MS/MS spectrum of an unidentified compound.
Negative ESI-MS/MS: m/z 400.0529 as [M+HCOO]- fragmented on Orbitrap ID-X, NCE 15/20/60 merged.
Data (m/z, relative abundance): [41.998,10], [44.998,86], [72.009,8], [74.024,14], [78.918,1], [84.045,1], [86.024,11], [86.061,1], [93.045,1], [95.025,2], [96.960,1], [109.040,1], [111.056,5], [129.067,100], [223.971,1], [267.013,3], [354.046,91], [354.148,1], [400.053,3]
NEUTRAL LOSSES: CH2O2 (formic acid from the adduct) to 354.046
FORMULA: C14H18BrN3O3
SMILES: c1cc(C(C)NC(=O)N2CCOC(C(N)=O)C2)ccc1Br
